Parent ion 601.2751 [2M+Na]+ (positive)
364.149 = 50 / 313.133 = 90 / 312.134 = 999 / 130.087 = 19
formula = C15H19N3O3
name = N-(3-methylbutan-2-yl)-2-[4-(1,3,4-oxadiazol-2-yl)phenoxy]acetamide
smiles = CC(C)C(C)NC(=O)COc1ccc(-c2nnco2)cc1
instrument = Bruker timsTOF Pro 2
collision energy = stepped 20/40 eV
ccs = 245.3
